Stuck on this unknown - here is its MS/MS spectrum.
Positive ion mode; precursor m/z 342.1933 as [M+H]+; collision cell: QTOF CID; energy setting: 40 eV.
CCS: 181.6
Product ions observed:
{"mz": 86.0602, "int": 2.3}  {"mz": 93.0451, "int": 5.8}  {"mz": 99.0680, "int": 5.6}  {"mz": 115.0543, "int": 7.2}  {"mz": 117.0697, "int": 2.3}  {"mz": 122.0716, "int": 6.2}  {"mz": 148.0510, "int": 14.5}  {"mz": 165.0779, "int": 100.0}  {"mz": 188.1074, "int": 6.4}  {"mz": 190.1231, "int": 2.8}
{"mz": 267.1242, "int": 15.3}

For [M+H]+ the neutral molecule weighs 342.1933 - 1.0073 = 341.1860.
Formula: C18H23N5O2, +2.5 ppm, RDBE 10 (one of 32 candidates at 10 ppm).
Interpreting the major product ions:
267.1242 C15H15N4O+, loss of C3H9NO
188.1074 C12H14NO+, loss of C6H10N4O
165.0779 C7H9N4O+, loss of C11H15NO
148.0510 C7H6N3O+, loss of C11H18N2O
115.0543 C9H7+, loss of C9H17N5O2
Each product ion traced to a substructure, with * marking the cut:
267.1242 *C(CN(C)c1ccc(C(N)=O)nn1)C(*)c1ccccc1
188.1074 *CC1OCCN(C)C1c1ccccc1
165.0779 *CN(C)c1ccc(C(N)=O)nn1
148.0510 *CN(C)c1ccc(C(*)=O)nn1
Identified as CN(CC1OCCN(C)C1c1ccccc1)c1ccc(C(N)=O)nn1 (molecular formula C18H23N5O2).
